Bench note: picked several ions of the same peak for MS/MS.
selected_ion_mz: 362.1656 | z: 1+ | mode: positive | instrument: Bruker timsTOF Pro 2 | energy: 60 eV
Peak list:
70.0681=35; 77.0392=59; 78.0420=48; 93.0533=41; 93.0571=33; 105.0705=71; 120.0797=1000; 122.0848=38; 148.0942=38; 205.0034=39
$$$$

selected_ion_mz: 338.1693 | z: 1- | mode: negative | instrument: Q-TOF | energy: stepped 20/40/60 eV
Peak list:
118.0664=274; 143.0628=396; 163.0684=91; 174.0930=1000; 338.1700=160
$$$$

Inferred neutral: 339.1764 from 362.1656 as [M+Na]+; 339.1766 from 338.1693 as [M-H]-
{"formula": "C17H23F2N3O2", "fragments": "from the [M-H]- precursor, 174.0930 C11H12NO-, 163.0684 C6H9F2N2O-, 143.0628 C6H8FN2O-, 118.0664 C8H8N-", "smiles": "CCC(=O)Nc1ccc(C(C)NC(=O)N(CC(F)F)C2CC2)cc1", "name": "N-[4-(1-{[cyclopropyl(2,2-difluoroethyl)carbamoyl]amino}ethyl)phenyl]propanamide"}
